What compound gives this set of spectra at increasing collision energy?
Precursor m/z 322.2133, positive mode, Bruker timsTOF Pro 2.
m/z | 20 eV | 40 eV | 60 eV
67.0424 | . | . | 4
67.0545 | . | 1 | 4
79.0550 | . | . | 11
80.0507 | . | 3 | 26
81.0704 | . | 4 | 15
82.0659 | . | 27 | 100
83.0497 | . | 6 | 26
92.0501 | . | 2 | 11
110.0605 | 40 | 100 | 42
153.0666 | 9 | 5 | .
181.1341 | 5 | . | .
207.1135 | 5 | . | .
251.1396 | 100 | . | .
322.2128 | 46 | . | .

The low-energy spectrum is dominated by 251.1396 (C13H19N2O3+), the high-energy spectrum by 82.0659 (C5H8N+).
Ionized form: [M+H]+. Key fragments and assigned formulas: 251.1396 C13H19N2O3+; 110.0605 C6H8NO+; 92.0501 C6H6N+; 83.0497 C5H7O+; 82.0659 C5H8N+; 81.0704 C6H9+; 80.0507 C5H6N+; 79.0550 C6H7+. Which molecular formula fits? C17H27N3O3. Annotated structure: O=C(NCC(c1ccco1)N1CCCC1)NC1CCC(O)CC1.
